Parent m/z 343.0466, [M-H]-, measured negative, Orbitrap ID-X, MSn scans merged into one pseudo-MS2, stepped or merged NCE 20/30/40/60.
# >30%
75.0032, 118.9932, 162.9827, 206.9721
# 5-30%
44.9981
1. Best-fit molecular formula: C14H18BrFN2O2
2. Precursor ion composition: C14H17BrFN2O2-
3. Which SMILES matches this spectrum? Cc1c(Br)cc(F)cc1C(=O)N(CC(N)=O)CC(C)C
4. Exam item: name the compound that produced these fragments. 2-[1-(3-bromo-5-fluoro-2-methylphenyl)-N-(2-methylpropyl)formamido]acetamide
